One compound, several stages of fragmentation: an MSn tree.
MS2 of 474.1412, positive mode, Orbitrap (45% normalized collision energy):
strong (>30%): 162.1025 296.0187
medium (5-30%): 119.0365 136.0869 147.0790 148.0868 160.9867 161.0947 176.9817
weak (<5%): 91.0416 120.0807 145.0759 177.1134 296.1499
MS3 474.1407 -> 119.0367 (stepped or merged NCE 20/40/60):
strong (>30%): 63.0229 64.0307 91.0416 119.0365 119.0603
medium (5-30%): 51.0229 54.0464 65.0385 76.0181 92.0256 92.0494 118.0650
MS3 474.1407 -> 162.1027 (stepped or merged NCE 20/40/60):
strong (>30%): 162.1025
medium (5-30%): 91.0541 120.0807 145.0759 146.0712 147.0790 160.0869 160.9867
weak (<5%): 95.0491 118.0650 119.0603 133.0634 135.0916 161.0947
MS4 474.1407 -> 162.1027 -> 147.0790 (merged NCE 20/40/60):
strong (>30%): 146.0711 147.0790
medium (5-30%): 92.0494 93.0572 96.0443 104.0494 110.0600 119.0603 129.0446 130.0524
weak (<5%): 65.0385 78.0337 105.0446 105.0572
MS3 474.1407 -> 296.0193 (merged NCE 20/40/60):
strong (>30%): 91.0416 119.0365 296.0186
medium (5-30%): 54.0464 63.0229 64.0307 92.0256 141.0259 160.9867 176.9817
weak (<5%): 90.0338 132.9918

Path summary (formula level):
C22H22F2N5O3S+ -(C13H10F2N2O3S)-> C9H12N3+ -(CH3)-> C8H9N3+
C22H22F2N5O3S+ -(C9H14N4)-> C13H8F2NO3S+
{"adduct": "[M+H]+", "formula": "C22H21F2N5O3S", "smiles": "O=C(c1cccc(NS(=O)(=O)c2ccc(F)c(F)c2)c1)N1CCCC(c2ccnc(N)n2)C1"}
